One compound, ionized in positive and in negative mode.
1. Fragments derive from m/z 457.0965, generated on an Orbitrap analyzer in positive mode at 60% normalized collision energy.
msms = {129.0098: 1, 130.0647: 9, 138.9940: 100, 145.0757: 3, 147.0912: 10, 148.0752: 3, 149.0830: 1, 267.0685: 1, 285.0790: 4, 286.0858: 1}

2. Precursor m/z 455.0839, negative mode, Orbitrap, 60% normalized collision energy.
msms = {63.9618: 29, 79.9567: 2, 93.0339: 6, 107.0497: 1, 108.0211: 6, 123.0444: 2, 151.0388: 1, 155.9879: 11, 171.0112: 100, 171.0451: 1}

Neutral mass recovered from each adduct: 456.0892 from 457.0965 as [M+H]+, 456.0912 from 455.0839 as [M-H]-.
1. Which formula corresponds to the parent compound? C23H21ClN2O4S
2. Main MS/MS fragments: from the [M+H]+ precursor, 285.0790 C16H14ClN2O+; 148.0752 C9H10NO+; 147.0912 C9H11N2+; 138.9940 C7H4ClO+; 130.0647 C9H8N+
3. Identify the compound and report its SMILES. COc1ccc(S(=O)(=O)N2CCCc3cc(NC(=O)c4ccccc4Cl)ccc32)cc1
